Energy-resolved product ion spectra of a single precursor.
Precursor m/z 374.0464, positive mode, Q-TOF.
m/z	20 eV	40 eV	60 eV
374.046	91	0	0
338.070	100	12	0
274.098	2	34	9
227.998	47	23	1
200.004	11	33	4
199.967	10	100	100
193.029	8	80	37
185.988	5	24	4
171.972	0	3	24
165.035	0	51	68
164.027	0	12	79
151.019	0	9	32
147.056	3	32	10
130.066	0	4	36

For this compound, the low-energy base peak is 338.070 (C18H13ClN3O2+) and the high-energy base peak is 199.967 (C8H4Cl2NO+).
1. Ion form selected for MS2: [M+H]+
2. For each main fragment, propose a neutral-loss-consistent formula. 338.070 C18H13ClN3O2+, 274.098 C17H12N3O+, 227.998 C10H8Cl2NO+, 200.004 C9H8Cl2N+, 199.967 C8H4Cl2NO+, 185.988 C8H6Cl2N+, 171.972 C7H4Cl2N+, 164.027 C9H7ClN+
3. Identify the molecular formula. C18H13Cl2N3O2
4. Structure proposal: C1Cc2cc(Cl)cc(Cl)c2N(C(=O)c2cc(-c3cccnc3)on2)C1
